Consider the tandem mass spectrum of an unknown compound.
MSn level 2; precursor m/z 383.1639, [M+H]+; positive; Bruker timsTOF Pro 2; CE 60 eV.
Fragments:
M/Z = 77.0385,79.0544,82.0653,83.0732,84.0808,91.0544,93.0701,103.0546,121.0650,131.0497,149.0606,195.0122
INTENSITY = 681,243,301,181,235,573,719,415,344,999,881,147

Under [M+H]+, neutral M equals 383.1639 - 1.0073 = 382.1566 Da.
105 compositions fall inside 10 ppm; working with C18H26N2O5S (+1.0 ppm; RDBE 7).
Breaking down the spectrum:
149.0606 C9H9O2+, loss of C9H18N2O3S
131.0497 C9H7O+, loss of C9H20N2O4S
121.0650 C8H9O+, loss of C10H18N2O4S
103.0546 C8H7+, loss of C10H20N2O5S
93.0701 C7H9+, loss of C11H18N2O5S
91.0544 C7H7+, loss of C11H20N2O5S
84.0808 C5H10N+, loss of C13H17NO5S; tetrahydropyridinium (piperidine type)
82.0653 C5H8N+, loss of C13H19NO5S
77.0385 C6H5+, loss of C12H22N2O5S; phenyl
Fragment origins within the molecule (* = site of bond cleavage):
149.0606 *c1ccc(C)c(C(=O)O)c1C
131.0497 *C(=O)c1c(C)ccc(*)c1C
103.0546 *c1ccc(C)c(*)c1C
84.0808 *C1CCCN(*)C1
Record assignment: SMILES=O=S(=O)(c1ccc(C)c(C(=O)O)c1C)N1CCCC(NC(=O)C(C)C)C1; formula=C18H26N2O5S
